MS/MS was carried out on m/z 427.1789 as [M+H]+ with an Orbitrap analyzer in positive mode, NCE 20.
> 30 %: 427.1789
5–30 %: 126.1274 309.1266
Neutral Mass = 426.1726
Formula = C22H26N4O3S
Groups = tertiary amine, sulfonamide, benzene ring, piperidine
Name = N-[2-(4-METHYLPIPERIDIN-1-YL)ETHYL]-2-(3-PHENYL-1,2,4-OXADIAZOL-5-YL)BENZENE-1-SULFONAMIDE
Smiles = CC1CCN(CCNS(=O)(=O)c2ccccc2-c2nc(-c3ccccc3)no2)CC1
